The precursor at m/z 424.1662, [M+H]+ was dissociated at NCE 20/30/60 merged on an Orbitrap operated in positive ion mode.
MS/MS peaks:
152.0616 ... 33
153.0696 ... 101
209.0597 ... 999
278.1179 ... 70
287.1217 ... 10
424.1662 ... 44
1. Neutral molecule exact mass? 423.1583
2. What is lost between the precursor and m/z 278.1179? C8H6N2O
3. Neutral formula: C26H21N3O3
4. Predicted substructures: amide; ketone; benzene ring; pyrrolidine
5. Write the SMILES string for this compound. O=C(c1ccccc1)c1ccccc1C(=O)N1CCC(Oc2cnc3ccccc3n2)C1
